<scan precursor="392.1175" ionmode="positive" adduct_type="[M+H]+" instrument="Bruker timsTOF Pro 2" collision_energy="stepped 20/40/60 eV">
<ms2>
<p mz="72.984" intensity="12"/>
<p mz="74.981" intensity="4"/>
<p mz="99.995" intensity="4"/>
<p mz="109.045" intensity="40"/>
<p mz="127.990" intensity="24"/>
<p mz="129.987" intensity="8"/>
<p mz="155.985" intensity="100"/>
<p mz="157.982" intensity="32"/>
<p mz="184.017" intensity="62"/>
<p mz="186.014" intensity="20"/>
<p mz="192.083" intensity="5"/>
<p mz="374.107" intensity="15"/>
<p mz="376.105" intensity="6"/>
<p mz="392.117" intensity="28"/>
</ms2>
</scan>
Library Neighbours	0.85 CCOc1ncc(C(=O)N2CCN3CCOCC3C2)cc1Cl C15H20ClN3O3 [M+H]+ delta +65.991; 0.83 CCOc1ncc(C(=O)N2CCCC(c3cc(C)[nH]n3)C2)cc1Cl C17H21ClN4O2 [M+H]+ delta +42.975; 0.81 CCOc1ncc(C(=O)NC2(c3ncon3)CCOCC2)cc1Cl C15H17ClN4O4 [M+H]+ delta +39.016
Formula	C19H19ClFN3O3
Groups	amide; lactam; benzene ring; pyridine; aryl fluoride; aryl chloride
Smiles	CCOc1ncc(C(=O)NC2CCN(Cc3ccc(F)cc3)C2=O)cc1Cl
